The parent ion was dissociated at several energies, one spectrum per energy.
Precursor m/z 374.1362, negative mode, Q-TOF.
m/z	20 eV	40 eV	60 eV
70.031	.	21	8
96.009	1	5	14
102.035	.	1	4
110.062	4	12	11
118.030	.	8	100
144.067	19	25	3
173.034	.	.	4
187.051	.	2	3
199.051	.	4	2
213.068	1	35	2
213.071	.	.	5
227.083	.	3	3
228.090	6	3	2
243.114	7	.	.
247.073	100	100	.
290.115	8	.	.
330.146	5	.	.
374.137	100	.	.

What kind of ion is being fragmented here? [M-H]-. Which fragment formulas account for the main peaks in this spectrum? 213.068 C12H9N2O2-, 144.067 C6H10NO3-, 110.062 C6H8NO-, 96.009 C4H2NO2-, 70.031 C3H4NO-. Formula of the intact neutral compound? C18H21N3O6. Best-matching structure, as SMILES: COc1ccc(-c2noc(CCC(=O)N3CCOC(CC(=O)O)C3)n2)cc1.
